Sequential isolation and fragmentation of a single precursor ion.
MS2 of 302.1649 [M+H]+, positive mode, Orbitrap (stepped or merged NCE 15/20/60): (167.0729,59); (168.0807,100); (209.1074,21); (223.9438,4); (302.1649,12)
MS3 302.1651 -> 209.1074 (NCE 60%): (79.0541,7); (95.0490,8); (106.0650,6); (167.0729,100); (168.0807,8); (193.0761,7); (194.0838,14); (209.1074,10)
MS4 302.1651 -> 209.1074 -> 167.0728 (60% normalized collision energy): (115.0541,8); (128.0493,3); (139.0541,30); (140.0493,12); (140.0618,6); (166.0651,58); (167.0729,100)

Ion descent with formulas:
C20H20N3+ -(C6H7N)-> C14H13N2+ -(C2H4N)-> C12H9N+
- Predicted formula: C20H19N3
- Give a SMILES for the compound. CC(=NN(c1ccccc1)c1ccccc1)c1ccc(N)cc1
